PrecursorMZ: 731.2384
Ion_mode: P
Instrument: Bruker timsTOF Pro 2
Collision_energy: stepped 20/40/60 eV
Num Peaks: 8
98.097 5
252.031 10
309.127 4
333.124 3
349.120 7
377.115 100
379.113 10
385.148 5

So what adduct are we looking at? [2M+Na]+
Which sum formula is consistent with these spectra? C16H22N2O5S
Which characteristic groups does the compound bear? carboxylic acid; amide; sulfonamide; benzene ring; pyrrolidine
Name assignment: 1-(3-acetamido-4-methylbenzenesulfonyl)-2-ethylpyrrolidine-2-carboxylic acid
Structure, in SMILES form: CCC1(C(=O)O)CCCN1S(=O)(=O)c1ccc(C)c(NC(C)=O)c1
